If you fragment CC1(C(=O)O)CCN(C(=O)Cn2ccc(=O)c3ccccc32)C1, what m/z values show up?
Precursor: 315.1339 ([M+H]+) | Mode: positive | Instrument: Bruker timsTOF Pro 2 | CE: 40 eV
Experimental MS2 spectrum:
mz,intensity
142.0872,100
315.1351,44
158.0608,16
170.0821,15
186.0558,14
84.0817,14
82.0664,11
128.0711,10
Collision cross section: 171.5
